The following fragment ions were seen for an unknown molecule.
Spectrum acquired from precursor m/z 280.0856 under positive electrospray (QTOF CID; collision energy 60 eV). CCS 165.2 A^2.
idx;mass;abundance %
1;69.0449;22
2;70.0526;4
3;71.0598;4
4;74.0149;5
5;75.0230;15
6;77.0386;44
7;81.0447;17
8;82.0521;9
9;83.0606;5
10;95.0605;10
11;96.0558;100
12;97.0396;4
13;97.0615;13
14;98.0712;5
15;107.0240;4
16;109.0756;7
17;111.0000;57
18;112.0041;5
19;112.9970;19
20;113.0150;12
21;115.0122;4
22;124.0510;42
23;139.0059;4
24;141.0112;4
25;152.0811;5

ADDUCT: [M+H]+
DIAGNOSTIC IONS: 77.0386 = phenyl
FORMULA: C13H14ClN3O2
SMILES: Cn1cc(NC(=O)CCOc2ccccc2Cl)cn1
